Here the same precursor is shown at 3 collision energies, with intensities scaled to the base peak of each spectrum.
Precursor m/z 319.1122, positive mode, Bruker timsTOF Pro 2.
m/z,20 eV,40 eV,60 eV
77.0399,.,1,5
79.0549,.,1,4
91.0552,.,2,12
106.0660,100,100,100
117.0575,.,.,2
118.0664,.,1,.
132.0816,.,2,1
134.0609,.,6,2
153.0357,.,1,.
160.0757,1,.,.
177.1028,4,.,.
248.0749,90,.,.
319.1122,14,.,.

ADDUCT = [M+H]+
FRAGMENTS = 248.0749 C13H14NO2S+, 106.0660 C7H8N+, 91.0552 C7H7+
FORMULA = C16H18N2O3S
SMILES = O=S(=O)(Cc1ccccc1NC(=O)C(C)N)c1ccccc1
